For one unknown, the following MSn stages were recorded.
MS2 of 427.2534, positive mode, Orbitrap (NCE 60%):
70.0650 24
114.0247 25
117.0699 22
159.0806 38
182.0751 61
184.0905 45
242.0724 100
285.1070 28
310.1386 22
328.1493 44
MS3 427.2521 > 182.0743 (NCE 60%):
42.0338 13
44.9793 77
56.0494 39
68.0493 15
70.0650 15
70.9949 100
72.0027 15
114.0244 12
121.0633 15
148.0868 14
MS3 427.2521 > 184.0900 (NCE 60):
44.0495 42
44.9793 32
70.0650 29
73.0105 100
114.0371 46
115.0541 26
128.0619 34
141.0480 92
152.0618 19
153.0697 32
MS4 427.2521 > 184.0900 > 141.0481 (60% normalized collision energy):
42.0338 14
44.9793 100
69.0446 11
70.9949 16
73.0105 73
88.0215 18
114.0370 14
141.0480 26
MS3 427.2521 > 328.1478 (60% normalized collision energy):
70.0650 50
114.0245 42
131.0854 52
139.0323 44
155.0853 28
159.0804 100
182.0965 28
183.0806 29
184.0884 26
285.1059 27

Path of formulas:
C24H35N4OS+ -(C16H23NO)-> C8H12N3S+
C24H35N4OS+ -(C16H21NO)-> C8H14N3S+ -(C2H5N)-> C6H9N2S+
C24H35N4OS+ -(C6H13N)-> C18H22N3OS+
Adduct	[M+H]+
Formula	C24H34N4OS
Smiles	c1ccccc1CCCC(=O)N1CCN(c2nc(CN3CCC(C)CC3)cs2)CC1
Name	1-(4-{4-[(4-METHYLPIPERIDIN-1-YL)METHYL]-1,3-THIAZOL-2-YL}PIPERAZIN-1-YL)-4-PHENYLBUTAN-1-ONE
